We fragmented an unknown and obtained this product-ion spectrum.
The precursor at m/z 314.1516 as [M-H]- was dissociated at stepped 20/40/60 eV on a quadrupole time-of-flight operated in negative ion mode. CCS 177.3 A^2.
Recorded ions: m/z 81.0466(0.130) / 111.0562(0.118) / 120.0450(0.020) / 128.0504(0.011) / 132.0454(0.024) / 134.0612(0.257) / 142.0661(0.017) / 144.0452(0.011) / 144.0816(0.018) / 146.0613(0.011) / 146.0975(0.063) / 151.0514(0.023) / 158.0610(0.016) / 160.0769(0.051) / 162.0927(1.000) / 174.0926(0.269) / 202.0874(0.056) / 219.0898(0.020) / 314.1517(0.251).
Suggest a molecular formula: C17H21N3O3. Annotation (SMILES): CC1CCN(C(=O)COCc2ccnn2C)c2c(O)cccc21. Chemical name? 1-(8-hydroxy-4-methyl-1,2,3,4-tetrahydroquinolin-1-yl)-2-[(1-methyl-1H-pyrazol-5-yl)methoxy]ethan-1-one.
